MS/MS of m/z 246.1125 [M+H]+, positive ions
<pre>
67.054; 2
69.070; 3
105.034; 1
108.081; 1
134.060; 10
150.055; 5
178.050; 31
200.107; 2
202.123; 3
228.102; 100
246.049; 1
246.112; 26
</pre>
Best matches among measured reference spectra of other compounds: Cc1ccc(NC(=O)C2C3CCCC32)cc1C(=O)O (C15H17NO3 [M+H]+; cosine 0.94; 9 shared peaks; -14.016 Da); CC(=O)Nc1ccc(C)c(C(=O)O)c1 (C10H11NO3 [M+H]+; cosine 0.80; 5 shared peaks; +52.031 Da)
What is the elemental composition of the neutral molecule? C14H15NO3
Can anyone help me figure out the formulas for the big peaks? 228.102 C14H14NO2+, 178.050 C9H8NO3+, 134.060 C8H8NO+
Notes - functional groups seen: carboxylic acid; amide; benzene ring
Canonical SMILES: Cc1ccc(NC(=O)C2CC=CC2)cc1C(=O)O
Instrument: Orbitrap ID-X
Energy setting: NCE 20
